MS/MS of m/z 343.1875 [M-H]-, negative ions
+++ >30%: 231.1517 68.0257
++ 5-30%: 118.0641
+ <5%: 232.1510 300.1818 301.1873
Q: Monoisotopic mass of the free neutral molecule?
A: 344.1961
Q: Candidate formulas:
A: C22H26F2O (-1.1 ppm), C17H24N6O2 (-3.8 ppm), C12H30ClFN6S (+6.6 ppm), C11H30Cl2N8 (-6.6 ppm), C16H29ClN4O2 (-9.1 ppm); 36 CHNOPSFCl formulas within 10 ppm
Q: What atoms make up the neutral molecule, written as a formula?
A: C17H24N6O2
Q: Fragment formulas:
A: 300.1818 C16H22N5O-; 68.0257 C2H2N3-
Q: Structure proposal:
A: CC(C)CC(NC(N)=O)C(=O)NCc1ccc(Cn2cncn2)cc1
Q: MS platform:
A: Bruker timsTOF Pro 2
Q: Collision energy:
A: 40 eV
Q: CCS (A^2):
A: 192.3
